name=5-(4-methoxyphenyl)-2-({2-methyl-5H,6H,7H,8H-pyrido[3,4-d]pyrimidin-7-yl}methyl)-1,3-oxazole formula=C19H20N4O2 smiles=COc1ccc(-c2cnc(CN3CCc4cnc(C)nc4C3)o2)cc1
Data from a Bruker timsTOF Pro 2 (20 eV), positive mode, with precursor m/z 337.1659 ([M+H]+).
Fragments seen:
strong (>30%): 149.095 188.071
medium (5-30%): 133.066 190.085 337.165
weak (<5%): 148.088 162.103
